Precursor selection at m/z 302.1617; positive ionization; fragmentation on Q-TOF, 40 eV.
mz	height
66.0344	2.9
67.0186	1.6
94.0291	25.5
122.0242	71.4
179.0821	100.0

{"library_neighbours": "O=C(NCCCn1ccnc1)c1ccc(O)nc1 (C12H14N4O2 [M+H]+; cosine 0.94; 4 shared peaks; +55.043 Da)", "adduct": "[M+H]+", "formula": "C15H19N5O2", "fragments": "179.0821 C9H11N2O2+, 122.0242 C6H4NO2+, 94.0291 C5H4NO+", "smiles": "CN(CCn1cnnc1)C(=O)c1ccnc(OC2CCC2)c1"}
